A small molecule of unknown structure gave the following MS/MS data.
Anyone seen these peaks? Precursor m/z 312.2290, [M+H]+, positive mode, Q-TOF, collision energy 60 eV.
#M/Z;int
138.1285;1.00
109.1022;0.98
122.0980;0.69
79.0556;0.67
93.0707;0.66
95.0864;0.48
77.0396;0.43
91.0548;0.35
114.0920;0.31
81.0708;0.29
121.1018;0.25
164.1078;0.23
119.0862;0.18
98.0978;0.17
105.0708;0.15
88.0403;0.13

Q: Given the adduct [M+H]+, what is the neutral mass? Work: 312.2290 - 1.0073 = 311.2217 Da.
Mass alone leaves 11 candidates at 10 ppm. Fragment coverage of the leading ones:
C13H30FN3O4 -1.0 ppm, 20%
C16H29N3O3 +2.7 ppm, 100%
C14H26FN7 -5.3 ppm, 98%
C9H26FN9O2 +7.6 ppm, 32%
C11H27F2N7O -9.0 ppm, 26%
best_formula=C16H29N3O3 ppm_error=+2.7 rdbe=4
Given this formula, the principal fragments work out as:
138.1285 C9H16N+, loss of C7H14N2O3
122.0980 C8H12N+, loss of C8H18N2O3
109.1022 C8H13+, loss of C8H17N3O3
93.0707 C7H9+, loss of C9H21N3O3
79.0556 C6H7+, loss of C10H23N3O3
Which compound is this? 3-[(4a-hydroxy-decahydroisoquinoline-2-carbonyl)amino]-N-propylpropanamide, C16H29N3O3, SMILES CCCNC(=O)CCNC(=O)N1CCC2(O)CCCCC2C1.
